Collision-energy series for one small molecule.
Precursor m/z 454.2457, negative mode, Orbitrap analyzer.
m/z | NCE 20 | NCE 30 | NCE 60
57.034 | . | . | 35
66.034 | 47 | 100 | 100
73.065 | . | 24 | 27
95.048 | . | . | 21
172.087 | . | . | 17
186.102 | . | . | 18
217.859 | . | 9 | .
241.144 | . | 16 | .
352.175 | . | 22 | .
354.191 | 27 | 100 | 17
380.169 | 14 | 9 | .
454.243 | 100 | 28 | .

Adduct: [M-H]-. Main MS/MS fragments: 354.191 C19H24N5O2-; 352.175 C19H22N5O2-; 172.087 C10H10N3-. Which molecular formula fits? C24H33N5O4. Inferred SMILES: Cc1cc(N2CCN(C3CC(C(=O)O)N(C(=O)OC(C)(C)C)C3)CC2)n(-c2ccccc2)n1.
